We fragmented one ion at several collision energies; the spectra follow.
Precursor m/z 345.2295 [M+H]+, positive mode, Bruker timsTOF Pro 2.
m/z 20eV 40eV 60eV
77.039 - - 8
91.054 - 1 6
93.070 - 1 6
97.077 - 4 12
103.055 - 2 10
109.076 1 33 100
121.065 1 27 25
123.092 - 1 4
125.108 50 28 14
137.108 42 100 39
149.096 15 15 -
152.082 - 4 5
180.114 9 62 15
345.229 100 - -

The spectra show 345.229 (C19H29N4O2+) as the strongest signal at low energy, with 109.076 (C6H9N2+) taking its place at high energy.
1. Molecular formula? C19H28N4O2
2. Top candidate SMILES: CCOc1ccc(C(C)NC(=O)NCc2c(C)nn(CC)c2C)cc1
